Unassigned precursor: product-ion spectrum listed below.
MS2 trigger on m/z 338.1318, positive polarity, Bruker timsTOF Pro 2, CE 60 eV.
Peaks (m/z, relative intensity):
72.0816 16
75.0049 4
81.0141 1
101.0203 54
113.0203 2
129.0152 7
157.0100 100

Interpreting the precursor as [M+H]+ gives M = 338.1318 - 1.0073, i.e. 337.1245 Da.
Mass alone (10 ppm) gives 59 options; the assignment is C16H17F2N3O3, error +2.2 ppm, RDBE 9.
The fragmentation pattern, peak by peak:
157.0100 C7H3F2O2+, loss of C9H15N3O
129.0152 C6H3F2O+, loss of C10H15N3O2
101.0203 C5H3F2+, loss of C11H15N3O3
72.0816 C4H10N+, loss of C12H8F2N2O3
Putative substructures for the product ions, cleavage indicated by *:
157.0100 *C(=O)c1c(O)cc(F)cc1F
129.0152 *c1c(O)cc(F)cc1F
72.0816 *NC(*)C(C)C
Assigned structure C(C)(C)C(NC(=O)c1c(O)cc(F)cc1F)c1nc(C2CC2)no1; molecular formula C16H17F2N3O3.
